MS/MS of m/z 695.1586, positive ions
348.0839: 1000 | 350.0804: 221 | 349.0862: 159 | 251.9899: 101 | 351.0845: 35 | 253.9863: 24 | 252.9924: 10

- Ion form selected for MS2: [2M+H]+
- What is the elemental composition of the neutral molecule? C15H19ClFNO3S
- Instrument: Bruker timsTOF Pro 2
- Collision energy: 20 eV
- CCS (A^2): 255.5
